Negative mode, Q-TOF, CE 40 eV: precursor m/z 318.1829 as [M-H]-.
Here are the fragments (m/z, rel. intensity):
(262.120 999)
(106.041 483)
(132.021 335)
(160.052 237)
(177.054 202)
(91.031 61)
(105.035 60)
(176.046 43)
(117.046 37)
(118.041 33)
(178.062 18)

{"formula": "C17H25N3O3", "smiles": "CC(OCC1CCCO1)C(=O)Nc1cc(C#N)cn1C(C)(C)C", "name": "N-(1-tert-butyl-4-cyano-1H-pyrrol-2-yl)-2-[(oxolan-2-yl)methoxy]propanamide"}
